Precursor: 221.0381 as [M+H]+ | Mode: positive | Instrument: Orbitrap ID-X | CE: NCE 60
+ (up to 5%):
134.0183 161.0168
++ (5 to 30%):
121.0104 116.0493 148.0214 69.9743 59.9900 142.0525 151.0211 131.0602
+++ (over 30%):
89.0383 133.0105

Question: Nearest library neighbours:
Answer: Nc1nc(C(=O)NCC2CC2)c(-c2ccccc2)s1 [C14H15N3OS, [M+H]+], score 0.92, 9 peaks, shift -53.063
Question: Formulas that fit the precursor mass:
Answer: C10H8N2O2S (+0.8 ppm), C10H5F5 (-1.4 ppm), C8H10FO4P (+3.4 ppm), C5H11F3N2S2 (-3.4 ppm); 11 CHNOPSFCl formulas within 5 ppm
Question: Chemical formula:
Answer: C10H8N2O2S
Question: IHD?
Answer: 8
Question: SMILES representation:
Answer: Nc1nc(C(=O)O)c(-c2ccccc2)s1
